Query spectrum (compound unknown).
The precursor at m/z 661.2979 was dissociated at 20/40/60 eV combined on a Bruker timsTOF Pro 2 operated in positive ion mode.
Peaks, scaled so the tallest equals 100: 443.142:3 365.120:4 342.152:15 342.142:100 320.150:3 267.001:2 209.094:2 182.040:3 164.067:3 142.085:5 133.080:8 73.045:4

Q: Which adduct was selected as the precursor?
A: [2M+Na]+
Q: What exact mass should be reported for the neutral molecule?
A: 319.1532
Q: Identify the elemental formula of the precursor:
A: C32H42N6NaO8+
Q: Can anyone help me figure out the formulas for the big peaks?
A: 342.142 C16H21N3NaO4+
Q: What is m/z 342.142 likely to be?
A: C16H21N3NaO4+
Q: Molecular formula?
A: C16H21N3O4
Q: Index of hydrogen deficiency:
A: 8
Q: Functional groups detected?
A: carboxylic acid, amide, lactam, pyridine
Q: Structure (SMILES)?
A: Cc1ccncc1CC(=O)NC1CCCCN(CC(=O)O)C1=O
